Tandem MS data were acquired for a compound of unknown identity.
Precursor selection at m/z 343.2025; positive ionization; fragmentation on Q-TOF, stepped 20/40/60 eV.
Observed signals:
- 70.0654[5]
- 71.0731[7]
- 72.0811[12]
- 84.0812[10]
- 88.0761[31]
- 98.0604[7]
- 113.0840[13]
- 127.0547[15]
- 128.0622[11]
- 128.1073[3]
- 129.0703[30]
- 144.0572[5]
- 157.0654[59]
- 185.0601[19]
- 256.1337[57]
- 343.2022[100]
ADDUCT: [M+H]+
FORMULA: C20H26N2O3
GROUPS: amide; tertiary amine; benzene ring; morpholine
SMILES: CC(C)(CNC(=O)COc1cccc2ccccc12)N1CCOCC1
